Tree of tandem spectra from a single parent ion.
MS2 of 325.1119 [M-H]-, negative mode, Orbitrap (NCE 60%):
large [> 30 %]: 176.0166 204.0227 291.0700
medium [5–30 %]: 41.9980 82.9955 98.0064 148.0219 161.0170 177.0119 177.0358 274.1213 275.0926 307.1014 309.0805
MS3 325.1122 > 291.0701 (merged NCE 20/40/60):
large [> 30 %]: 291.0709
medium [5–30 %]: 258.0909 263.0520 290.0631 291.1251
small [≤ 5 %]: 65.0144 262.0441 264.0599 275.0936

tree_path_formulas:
C17H17N4OS- -(CH6O)-> C16H11N4S-
- Give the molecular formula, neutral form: C17H18N4OS
- Title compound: 3-(DIMETHYLAMINO)-N-[2-METHYL-5-(1H-PYRAZOL-5-YL)THIOPHEN-3-YL]BENZAMIDE
- Output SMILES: Cc1sc(-c2ccn[nH]2)cc1NC(=O)c1cccc(N(C)C)c1
